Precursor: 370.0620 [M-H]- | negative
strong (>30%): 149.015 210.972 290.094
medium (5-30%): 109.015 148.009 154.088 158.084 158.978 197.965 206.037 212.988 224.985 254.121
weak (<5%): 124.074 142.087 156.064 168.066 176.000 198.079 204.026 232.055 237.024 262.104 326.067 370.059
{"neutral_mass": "371.0691", "formula": "C17H19Cl2NO4", "precursor_ion": "C17H18Cl2NO4-", "fragments": "290.094 C16H17ClNO2-, 212.988 C10H7Cl2O-, 210.972 C10H5Cl2O-, 197.965 C9H4Cl2O-, 149.015 C9H6Cl-", "rdbe": "8", "smiles": "O=C(O)CN(C(=O)C1CC1c1ccc(Cl)cc1Cl)C1CCOCC1", "instrument": "Bruker timsTOF Pro 2", "collision_energy": "40 eV", "ccs": "188.5"}
